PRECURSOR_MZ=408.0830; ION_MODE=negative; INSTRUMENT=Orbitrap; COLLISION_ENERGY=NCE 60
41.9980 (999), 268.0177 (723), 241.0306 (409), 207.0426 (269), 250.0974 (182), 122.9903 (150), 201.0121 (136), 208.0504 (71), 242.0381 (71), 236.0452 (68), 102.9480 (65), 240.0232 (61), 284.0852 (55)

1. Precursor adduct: [M-H]-
2. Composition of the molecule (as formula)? C21H19N3O2S2
3. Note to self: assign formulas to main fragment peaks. 268.0177 C13H6N3O2S-, 250.0974 C15H12N3O-, 242.0381 C12H8N3OS-, 122.9903 C6H3OS-, 41.9980 CNO-
4. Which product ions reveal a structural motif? 41.9980 = cyanate
5. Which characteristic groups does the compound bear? amide; lactam; benzene ring; pyridine; thiophene
6. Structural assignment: CC(C)N1C(=O)c2cccnc2Sc2cc(NC(=O)Cc3ccsc3)ccc21
7. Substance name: N-(6-isopropyl-5-oxo-5,6-dihydropyrido[2,3-b][1,5]benzothiazepin-9-yl)-2-(3-thienyl)acetamide
